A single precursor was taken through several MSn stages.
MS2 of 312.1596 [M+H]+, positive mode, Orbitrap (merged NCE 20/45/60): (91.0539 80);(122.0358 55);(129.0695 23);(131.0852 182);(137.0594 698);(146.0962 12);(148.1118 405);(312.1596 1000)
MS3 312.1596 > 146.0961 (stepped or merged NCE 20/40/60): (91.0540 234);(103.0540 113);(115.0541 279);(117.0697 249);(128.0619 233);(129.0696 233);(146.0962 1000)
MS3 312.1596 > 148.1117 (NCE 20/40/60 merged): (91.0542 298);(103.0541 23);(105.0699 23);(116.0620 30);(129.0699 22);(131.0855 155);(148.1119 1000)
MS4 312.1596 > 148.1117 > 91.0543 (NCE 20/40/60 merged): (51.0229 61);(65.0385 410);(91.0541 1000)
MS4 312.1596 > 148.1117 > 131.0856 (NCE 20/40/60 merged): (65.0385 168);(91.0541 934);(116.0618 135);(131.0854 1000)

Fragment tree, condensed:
C19H22NO3+ -(C9H10O3)-> C10H12N+
C19H22NO3+ -(C9H8O3)-> C10H14N+ -(C3H7N)-> C7H7+
C19H22NO3+ -(C9H8O3)-> C10H14N+ -(H3N)-> C10H11+
Formula	C19H21NO3
Smiles	COc1cc(CC(=O)N2CCC(c3ccccc3)C2)ccc1O
